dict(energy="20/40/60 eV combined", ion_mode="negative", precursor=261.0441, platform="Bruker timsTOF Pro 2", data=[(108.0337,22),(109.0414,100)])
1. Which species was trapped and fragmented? [M-H]-
2. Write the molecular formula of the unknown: C13H11ClN2O2
3. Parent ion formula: C13H10ClN2O2-
4. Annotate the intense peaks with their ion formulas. 109.0414 C5H5N2O-; 108.0337 C5H4N2O-
5. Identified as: 2-(4-chlorophenyl)-N-(4-hydroxypyridin-3-yl)acetamide
6. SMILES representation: O=C(Cc1ccc(Cl)cc1)Nc1cnccc1O
